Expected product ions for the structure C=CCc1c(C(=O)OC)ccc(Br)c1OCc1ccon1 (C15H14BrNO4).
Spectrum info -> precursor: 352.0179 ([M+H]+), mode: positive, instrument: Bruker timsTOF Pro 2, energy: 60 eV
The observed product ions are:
<x>103.0548 115.0552 131.0502 144.0580 208.9605 211.9480 222.9401 254.9659</x>
<intensity>31 67 100 31 38 54 33 38</intensity>
<ann>"" "" "" "C10H8O+" "C9H6BrO+" "C8H5BrO2+" "C9H4BrO2+" "C10H8BrO3+"</ann>
CCS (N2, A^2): 163.4
